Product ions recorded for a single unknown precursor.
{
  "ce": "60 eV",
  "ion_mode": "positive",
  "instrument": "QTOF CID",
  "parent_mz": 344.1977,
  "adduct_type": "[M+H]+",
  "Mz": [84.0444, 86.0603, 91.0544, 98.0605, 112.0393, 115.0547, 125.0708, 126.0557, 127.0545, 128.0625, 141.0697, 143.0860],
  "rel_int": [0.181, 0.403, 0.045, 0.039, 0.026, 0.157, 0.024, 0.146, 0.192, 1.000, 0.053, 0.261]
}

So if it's [M+H]+, the molecule itself is 344.1977 - 1.0073 = 343.1904 Da.
How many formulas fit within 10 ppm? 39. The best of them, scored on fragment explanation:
C19H25N3O3 +2.4 ppm, 100%
C17H22FN7 -4.8 ppm, 92%
C13H26N7O2P +5.4 ppm, 90%
C24H25NO -9.3 ppm, 92%
Note: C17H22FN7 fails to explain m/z 126.0557, but C19H25N3O3 accounts for it as C6H8NO2+.
Given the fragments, C19H25N3O3 is the most plausible formula (+2.4 ppm; RDBE 9).
Product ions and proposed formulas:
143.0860 C11H11+, loss of C8H15N3O3
141.0697 C11H9+, loss of C8H17N3O3
128.0625 C10H8+, loss of C9H18N3O3
127.0545 C10H7+, loss of C9H19N3O3
126.0557 C6H8NO2+, loss of C13H18N2O
115.0547 C9H7+, loss of C10H19N3O3
98.0605 C5H8NO+, loss of C14H18N2O2
86.0603 C4H8NO+, loss of C15H18N2O2
84.0444 C4H6NO+, loss of C15H20N2O2
Putative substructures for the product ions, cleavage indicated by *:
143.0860 *CC=C(CC*)c1ccccc1
141.0697 *CC=C(CC*)c1ccccc1
126.0557 *CCNC(=O)CCC(*)=O
98.0605 *CCNC(=O)CC*
These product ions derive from CC(=O)NCCNC(=O)CCC(=O)N1CC=C(c2ccccc2)CC1, molecular formula C19H25N3O3.
